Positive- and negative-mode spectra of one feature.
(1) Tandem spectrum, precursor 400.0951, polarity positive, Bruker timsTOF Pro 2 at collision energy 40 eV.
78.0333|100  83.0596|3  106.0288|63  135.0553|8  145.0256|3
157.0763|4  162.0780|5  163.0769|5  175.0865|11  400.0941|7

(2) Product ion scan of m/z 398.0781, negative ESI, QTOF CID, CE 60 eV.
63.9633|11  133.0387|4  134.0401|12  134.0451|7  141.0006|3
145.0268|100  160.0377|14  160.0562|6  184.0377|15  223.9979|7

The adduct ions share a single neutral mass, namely 399.0878 from 400.0951 as [M+H]+, 399.0854 from 398.0781 as [M-H]-.
1. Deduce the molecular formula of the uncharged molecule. C17H16F3N3O3S
2. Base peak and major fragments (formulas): from the [M+H]+ precursor, 175.0865 C10H11N2O+, 162.0780 C9H10N2O+, 135.0553 C7H7N2O+, 106.0288 C6H4NO+, 78.0333 C5H4N+
3. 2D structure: O=C(c1ccccn1)N1CCC(NS(=O)(=O)c2ccccc2C(F)(F)F)C1
